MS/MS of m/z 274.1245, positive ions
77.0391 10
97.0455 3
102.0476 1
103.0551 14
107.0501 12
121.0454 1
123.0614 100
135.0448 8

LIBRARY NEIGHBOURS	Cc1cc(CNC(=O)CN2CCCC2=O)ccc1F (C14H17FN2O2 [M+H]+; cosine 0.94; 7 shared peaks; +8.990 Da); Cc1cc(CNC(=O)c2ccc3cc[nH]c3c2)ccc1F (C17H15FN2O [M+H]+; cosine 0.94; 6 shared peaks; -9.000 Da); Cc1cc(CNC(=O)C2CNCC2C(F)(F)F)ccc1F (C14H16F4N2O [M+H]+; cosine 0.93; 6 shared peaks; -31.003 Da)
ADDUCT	[M+H]+
FORMULA	C16H16FNO2
FRAGMENTS	135.0448 C8H7O2+; 123.0614 C8H8F+; 97.0455 C6H6F+; 77.0391 C6H5+
DIAGNOSTIC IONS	77.0391 = phenyl
GROUPS	carboxylic acid, secondary amine, benzene ring, aryl fluoride
SMILES	Cc1ccc(F)c(CNCc2ccc(C(=O)O)cc2)c1
NAME	4-({[(2-fluoro-5-methylphenyl)methyl]amino}methyl)benzoic acid
INSTRUMENT	Bruker timsTOF Pro 2
COLLISION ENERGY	40 eV
CCS	168.3
